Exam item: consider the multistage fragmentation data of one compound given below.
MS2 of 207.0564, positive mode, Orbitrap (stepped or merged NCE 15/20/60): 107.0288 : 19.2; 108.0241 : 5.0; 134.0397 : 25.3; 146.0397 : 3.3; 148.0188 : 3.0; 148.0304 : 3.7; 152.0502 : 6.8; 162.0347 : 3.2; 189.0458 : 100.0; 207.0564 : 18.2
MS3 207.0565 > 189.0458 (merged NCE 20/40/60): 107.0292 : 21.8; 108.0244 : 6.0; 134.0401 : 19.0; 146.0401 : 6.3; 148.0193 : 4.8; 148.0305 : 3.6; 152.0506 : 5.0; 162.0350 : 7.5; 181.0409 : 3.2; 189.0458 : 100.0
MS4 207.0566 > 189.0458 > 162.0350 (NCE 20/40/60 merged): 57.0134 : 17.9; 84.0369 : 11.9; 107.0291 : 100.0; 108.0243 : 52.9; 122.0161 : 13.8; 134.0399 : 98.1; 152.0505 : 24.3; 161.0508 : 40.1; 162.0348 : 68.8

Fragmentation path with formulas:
C10H8FN2O2+ -(H2O)-> C10H6FN2O+ -(CHN)-> C9H5FNO+
Q: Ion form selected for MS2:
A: [M+H]+
Q: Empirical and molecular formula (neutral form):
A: C10H7FN2O2
Q: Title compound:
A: 5-FLUORO-2-(1H-PYRAZOL-1-YL)BENZOIC ACID
Q: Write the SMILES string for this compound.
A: O=C(O)c1cc(F)ccc1-n1cccn1
